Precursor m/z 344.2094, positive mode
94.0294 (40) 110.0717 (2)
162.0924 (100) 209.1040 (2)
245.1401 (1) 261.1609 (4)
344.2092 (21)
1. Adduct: [M+H]+
2. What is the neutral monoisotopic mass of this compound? 343.2008
3. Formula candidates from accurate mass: C18H25N5O2 (+3.8 ppm), C15H29N5O2S (-6.0 ppm), C15H26F5N3 (-7.5 ppm), C11H30FN7S2 (+9.6 ppm); 26 CHNOPSFCl formulas within 10 ppm
4. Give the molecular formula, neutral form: C18H25N5O2
5. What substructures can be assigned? amide, methoxy, pyrrolidine
6. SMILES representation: COC1CC(c2nncn2C)N(C(=O)c2cccn2C2CCCC2)C1
7. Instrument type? Bruker timsTOF Pro 2
8. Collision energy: stepped 20/40/60 eV
9. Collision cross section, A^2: 185.4
